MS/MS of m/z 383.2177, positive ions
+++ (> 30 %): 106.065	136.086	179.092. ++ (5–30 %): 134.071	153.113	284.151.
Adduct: [M+H]+
Neutral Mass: 382.2117
Candidate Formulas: C17H32F2N2O3S (+0.7 ppm), C21H35O2PS (+2.3 ppm), C13H31N6O5P (+2.8 ppm), C20H26N6O2 (-3.4 ppm), C12H28ClFN10O (-4.2 ppm); 29 CHNOPSFCl formulas within 5 ppm
Formula: C20H26N6O2
Fragments: 179.092 C8H11N4O+, 136.086 C7H10N3+, 106.065 C7H8N+
Smiles: C(c1cccc(NC(=O)NC2CCc3nnc(C)n3C2)c1)N1CCCCC1=O
Instrument: Orbitrap ID-X
Collision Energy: 45% (normalized)
